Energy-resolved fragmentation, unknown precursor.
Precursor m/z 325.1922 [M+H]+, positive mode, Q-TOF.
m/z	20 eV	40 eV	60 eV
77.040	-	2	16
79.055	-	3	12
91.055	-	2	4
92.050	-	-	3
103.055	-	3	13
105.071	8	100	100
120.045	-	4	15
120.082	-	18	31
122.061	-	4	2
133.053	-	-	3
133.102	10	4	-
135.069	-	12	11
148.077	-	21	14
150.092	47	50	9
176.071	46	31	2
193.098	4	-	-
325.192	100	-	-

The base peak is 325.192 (C20H25N2O2+) when the collision energy is low and 105.071 (C8H9+) when it is high.
- Give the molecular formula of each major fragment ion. 176.071 C10H10NO2+, 150.092 C9H12NO+, 148.077 C9H10NO+, 135.069 C8H9NO+, 133.102 C10H13+, 120.082 C8H10N+, 120.045 C7H6NO+, 105.071 C8H9+
- Formula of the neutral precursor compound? C20H24N2O2
- Tentative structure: O=C(NC(C)Cc1ccccc1C)c1ccc2c(c1)N(C)CCO2
- What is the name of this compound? 4-methyl-N-[1-(2-methylphenyl)propan-2-yl]-3,4-dihydro-2H-1,4-benzoxazine-6-carboxamide
